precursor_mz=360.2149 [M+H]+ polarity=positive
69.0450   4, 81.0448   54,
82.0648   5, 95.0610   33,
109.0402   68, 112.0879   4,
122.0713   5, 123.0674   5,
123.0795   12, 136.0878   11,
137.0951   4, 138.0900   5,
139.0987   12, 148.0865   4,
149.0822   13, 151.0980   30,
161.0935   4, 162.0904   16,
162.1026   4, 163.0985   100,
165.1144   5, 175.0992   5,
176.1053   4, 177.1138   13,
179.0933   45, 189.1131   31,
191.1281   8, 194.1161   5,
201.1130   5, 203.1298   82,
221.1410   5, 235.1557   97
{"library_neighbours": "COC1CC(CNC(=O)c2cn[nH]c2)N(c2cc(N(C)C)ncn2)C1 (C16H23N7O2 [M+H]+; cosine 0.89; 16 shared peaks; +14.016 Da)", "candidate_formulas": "C17H25N7O2 (+1.8 ppm), C22H30FNS (-1.9 ppm), C10H30N7O5P (+8.4 ppm); 35 CHNOPSFCl formulas within 10 ppm", "formula": "C17H25N7O2", "smiles": "COC1CC(CNC(=O)Cn2ccnc2)N(c2cc(N(C)C)ncn2)C1", "instrument": "Bruker timsTOF Pro 2", "collision_energy": "60 eV", "ccs": "189.3"}
